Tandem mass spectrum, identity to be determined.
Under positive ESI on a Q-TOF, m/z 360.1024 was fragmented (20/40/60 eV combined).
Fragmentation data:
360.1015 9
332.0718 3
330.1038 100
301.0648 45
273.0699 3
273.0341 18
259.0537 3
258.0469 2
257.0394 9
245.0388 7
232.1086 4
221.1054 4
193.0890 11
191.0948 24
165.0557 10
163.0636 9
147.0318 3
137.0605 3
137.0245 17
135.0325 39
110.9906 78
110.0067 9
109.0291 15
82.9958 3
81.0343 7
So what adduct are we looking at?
[M+H]+
Give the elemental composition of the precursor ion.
C17H18N3O4S+
MolecularFormula:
C17H17N3O4S
Identified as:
N-[4-(3,4-diethoxyphenyl)-1,2,5-oxadiazol-3-yl]thiophene-2-carboxamide
Annotated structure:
O(CC)c1ccc(-c2nonc2NC(=O)c2cccs2)cc1OCC
